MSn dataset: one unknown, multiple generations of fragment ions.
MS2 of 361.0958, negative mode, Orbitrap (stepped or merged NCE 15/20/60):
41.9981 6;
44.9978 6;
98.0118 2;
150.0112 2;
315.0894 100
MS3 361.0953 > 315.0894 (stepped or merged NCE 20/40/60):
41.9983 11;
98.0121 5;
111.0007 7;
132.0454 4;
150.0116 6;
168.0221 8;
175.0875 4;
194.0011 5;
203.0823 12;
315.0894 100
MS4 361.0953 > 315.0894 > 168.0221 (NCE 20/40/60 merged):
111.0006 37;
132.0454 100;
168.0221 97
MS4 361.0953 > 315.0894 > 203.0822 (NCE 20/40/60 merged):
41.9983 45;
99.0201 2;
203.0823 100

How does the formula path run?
C18H18ClN2O4- -(CH2O2)-> C17H16ClN2O2- -(C9H9NO)-> C8H7ClNO-
C18H18ClN2O4- -(CH2O2)-> C17H16ClN2O2- -(C6H5Cl)-> C11H11N2O2-
Adduct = [M+HCOO]-
Formula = C17H17ClN2O2
Smiles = CC(NC(=O)CNC(=O)c1cccc(Cl)c1)c1ccccc1
